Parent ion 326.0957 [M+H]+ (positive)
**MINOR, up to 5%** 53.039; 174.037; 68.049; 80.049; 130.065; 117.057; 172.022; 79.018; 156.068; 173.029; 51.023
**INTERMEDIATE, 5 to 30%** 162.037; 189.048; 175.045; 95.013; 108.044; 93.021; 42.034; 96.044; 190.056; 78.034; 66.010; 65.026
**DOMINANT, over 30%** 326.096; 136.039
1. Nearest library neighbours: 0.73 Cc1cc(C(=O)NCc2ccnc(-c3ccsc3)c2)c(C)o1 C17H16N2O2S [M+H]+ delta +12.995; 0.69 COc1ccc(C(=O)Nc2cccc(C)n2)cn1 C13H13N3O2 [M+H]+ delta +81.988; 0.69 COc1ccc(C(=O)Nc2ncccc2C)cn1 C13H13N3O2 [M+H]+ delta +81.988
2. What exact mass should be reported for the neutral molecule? 325.0885
3. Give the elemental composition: C17H15N3O2S
4. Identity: 6-methoxy-N-((2-(thiophen-2-yl)pyridin-4-yl)methyl)nicotinamide
5. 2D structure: COc1ccc(C(=O)NCc2ccnc(-c3cccs3)c2)cn1
6. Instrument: Orbitrap ID-X, MSn scans merged into one pseudo-MS2
7. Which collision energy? NCE 20/40/60 merged
